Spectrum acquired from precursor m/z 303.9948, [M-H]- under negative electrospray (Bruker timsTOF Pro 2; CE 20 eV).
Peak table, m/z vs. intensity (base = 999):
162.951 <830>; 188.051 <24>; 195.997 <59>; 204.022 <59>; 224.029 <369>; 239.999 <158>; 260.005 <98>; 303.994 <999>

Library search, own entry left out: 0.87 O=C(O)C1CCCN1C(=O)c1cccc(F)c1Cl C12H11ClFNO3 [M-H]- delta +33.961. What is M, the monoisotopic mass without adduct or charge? 305.0022. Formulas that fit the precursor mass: C12H10Cl2FNO3 (-0.3 ppm), C8H2F3N5O5 (+4.2 ppm), C13H5ClFN3O3 (+5.7 ppm), C11H13ClNO3PS (-7.1 ppm), C11H4F5N3S (-8.3 ppm); 64 CHNOPSFCl formulas within 10 ppm. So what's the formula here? C12H10Cl2FNO3. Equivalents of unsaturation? 7. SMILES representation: O=C(O)C1CCCN1C(=O)c1cc(F)c(Cl)cc1Cl. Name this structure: (2R)-1-(2,4-dichloro-5-fluorobenzoyl)pyrrolidine-2-carboxylic acid.
